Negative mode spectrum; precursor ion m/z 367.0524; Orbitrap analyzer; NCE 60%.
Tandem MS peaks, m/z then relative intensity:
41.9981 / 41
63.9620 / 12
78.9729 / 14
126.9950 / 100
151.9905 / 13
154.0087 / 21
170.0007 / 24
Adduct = [M-H]-
Formula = C16H17ClN2O4S
Class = Benzenesulfonamides
Smiles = COc1ccc(Cl)cc1C(=O)NCCc1ccc(S(N)(=O)=O)cc1
